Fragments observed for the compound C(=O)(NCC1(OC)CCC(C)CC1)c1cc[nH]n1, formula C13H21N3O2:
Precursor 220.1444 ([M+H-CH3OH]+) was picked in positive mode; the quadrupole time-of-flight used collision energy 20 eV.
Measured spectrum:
67.0556:5[C5H7+] 81.0711:4[C6H9+] 95.0246:83[C4H3N2O+] 109.1019:65[C8H13+] 112.0513:100[C4H6N3O+] 124.0514:19[C5H6N3O+] 126.1287:4[C8H16N+] 220.1454:41[C12H18N3O+]
